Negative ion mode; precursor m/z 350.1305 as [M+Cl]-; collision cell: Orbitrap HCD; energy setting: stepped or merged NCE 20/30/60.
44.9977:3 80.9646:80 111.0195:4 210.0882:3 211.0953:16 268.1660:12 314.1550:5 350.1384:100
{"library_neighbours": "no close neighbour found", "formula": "C14H25N3O3S", "smiles": "CC(=O)NCCCNC(=O)C1CSCN1C(=O)C(C)(C)C"}
